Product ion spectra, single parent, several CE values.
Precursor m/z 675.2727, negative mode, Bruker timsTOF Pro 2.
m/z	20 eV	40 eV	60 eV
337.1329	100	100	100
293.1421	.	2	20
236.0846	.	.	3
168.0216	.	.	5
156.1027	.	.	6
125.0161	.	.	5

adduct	[2M-H]-
formula	C17H23ClN2O3
smiles	CCN(CC(=O)O)C1CCN(C(=O)c2ccc(Cl)c(C)c2)CC1
